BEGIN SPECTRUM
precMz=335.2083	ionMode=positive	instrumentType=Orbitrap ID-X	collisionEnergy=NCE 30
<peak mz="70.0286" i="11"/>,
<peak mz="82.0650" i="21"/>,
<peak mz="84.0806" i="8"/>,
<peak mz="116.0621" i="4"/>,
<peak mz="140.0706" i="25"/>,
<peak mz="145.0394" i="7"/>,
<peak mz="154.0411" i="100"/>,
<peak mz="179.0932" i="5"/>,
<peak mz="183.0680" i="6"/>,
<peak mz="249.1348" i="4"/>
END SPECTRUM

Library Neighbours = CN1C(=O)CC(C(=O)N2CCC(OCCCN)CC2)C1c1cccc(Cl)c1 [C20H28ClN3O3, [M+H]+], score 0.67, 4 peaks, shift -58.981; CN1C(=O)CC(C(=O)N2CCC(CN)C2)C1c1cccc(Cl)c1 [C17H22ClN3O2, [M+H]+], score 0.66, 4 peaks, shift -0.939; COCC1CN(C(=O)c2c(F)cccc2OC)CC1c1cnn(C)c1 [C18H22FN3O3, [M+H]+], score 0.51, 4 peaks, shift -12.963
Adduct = [M+H]+
Formula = C17H26N4O3
Precursor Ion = C17H27N4O3+
Fragments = 179.0932 C8H11N4O+, 140.0706 C7H10NO2+, 84.0806 C5H10N+, 82.0650 C5H8N+, 70.0286 C3H4NO+
